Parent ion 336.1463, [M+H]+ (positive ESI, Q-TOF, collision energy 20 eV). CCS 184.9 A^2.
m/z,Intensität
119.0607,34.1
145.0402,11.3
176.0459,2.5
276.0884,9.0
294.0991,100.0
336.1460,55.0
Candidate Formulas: C18H17N5O2 (+2.4 ppm), C10H18F5N5O2 (+2.9 ppm), C10H22ClN9S (-5.1 ppm); 49 CHNOPSFCl formulas within 10 ppm
Formula: C18H17N5O2
Precursor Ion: C18H18N5O2+
Rdbe: 13
Name: N-[3-(furan-2-yl)-1-(propan-2-yl)-1H-pyrazol-5-yl]pyrazolo[1,5-a]pyridine-3-carboxamide
Smiles: CC(C)n1nc(-c2ccco2)cc1NC(=O)c1cnn2ccccc12
